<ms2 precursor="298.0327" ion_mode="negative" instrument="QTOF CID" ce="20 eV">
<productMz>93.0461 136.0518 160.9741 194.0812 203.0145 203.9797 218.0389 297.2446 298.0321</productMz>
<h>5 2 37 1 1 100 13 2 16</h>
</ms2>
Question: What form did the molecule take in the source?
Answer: [M-H]-
Question: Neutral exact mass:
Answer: 299.0398
Question: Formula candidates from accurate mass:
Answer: C11H13N3O3S2 (+0.5 ppm), C16H10FNO2S (-5.5 ppm), C14H4F3N5 (-6.4 ppm); 57 CHNOPSFCl formulas within 10 ppm
Question: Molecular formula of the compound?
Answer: C11H13N3O3S2
Question: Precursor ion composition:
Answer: C11H12N3O3S2-
Question: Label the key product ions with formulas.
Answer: 218.0389 C10H8N3OS-, 203.9797 C6H6NO3S2-, 160.9741 C5H5O2S2-
Question: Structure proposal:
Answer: CC(NC(=O)c1ccc(S(C)(=O)=O)s1)c1ncc[nH]1
